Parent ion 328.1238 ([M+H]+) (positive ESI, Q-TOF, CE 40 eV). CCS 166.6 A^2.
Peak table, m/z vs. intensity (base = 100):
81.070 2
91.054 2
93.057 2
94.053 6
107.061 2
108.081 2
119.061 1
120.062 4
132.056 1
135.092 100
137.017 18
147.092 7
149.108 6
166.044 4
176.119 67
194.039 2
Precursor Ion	C16H18N5OS+
Fragments	176.119 C10H14N3+, 147.092 C9H11N2+, 137.017 C6H5N2S+, 135.092 C8H11N2+, 94.053 C5H6N2+
Formula	C16H17N5OS
Smiles	c1ccsc1-c1noc(CN2CCc3c(ncn3C3CC3)C2)n1
